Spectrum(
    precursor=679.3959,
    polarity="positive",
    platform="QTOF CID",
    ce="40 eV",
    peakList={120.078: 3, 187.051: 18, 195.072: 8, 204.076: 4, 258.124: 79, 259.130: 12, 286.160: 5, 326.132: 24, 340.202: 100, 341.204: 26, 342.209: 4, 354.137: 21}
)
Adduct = [2M+H]+
Neutral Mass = 339.1947
Formula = C20H25N3O2
Rdbe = 10
Smiles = Cc1nnc(-c2cccc(C(=O)N(CC3CC3)C3CCCCC3)c2)o1
Name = N-cyclohexyl-N-(cyclopropylmethyl)-3-(5-methyl-1,3,4-oxadiazol-2-yl)benzamide
